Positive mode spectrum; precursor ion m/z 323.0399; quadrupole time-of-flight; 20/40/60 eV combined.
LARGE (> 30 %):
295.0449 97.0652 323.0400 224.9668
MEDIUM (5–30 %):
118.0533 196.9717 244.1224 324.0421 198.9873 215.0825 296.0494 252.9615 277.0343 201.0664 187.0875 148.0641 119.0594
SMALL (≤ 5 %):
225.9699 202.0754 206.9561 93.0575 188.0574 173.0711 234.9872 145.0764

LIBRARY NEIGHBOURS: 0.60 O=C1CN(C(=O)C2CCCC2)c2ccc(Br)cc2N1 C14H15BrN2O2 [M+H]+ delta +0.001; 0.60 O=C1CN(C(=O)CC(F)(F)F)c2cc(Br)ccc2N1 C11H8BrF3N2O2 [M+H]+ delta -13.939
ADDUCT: [M+H]+
FORMULA: C14H15BrN2O2
FRAGMENTS: 295.0449 C13H16BrN2O+; 244.1224 C14H16N2O2+; 224.9668 C8H6BrN2O+; 215.0825 C12H11N2O2+; 198.9873 C7H8BrN2+; 196.9717 C7H6BrN2+; 118.0533 C7H6N2+; 97.0652 C6H9O+
NEUTRAL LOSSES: CO (carbon monoxide) to 295.0449, Br (a bromine radical) to 244.1224
GROUPS: amide; lactam; benzene ring; aryl bromide
SMILES: CCC1CC1C(=O)N1CC(=O)Nc2cc(Br)ccc21
